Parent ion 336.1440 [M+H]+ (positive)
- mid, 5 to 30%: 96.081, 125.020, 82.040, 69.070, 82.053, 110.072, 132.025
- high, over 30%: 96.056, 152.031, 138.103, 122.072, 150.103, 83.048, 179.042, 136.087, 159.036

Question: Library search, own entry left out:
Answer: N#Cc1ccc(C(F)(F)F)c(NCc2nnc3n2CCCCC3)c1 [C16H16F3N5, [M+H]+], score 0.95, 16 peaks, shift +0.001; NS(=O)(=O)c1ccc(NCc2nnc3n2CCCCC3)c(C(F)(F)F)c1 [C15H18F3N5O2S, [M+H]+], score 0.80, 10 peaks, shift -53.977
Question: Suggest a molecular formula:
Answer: C16H16F3N5
Question: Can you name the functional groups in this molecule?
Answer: aniline nitrogen, nitrile, benzene ring, trifluoromethyl
Question: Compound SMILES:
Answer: N#Cc1cc(NCc2nnc3n2CCCCC3)ccc1C(F)(F)F
Question: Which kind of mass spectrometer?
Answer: Bruker timsTOF Pro 2
Question: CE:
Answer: 60 eV
Question: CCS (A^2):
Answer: 175.4
